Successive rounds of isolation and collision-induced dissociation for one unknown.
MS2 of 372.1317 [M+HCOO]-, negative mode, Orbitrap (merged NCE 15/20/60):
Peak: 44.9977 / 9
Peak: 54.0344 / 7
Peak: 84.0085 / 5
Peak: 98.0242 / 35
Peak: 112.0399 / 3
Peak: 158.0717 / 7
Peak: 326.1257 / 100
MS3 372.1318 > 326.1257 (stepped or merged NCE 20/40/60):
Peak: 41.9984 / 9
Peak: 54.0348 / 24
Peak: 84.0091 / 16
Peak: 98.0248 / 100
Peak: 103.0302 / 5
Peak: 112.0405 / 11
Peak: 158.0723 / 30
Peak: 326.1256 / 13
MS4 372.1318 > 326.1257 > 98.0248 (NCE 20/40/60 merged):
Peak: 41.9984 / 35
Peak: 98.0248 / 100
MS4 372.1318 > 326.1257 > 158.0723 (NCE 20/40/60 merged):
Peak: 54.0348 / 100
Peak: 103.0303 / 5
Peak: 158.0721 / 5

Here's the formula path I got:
C17H18N5O5- -(CH2O2)-> C16H16N5O3- -(C12H12N4O)-> C4H4NO2-
C17H18N5O5- -(CH2O2)-> C16H16N5O3- -(C7H8N2O3)-> C9H8N3-
Based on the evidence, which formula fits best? C16H17N5O3
Which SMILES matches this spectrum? c1(-c2cccnc2)cc(CNC(=O)CN2C(=O)CCC2=O)n(C)n1
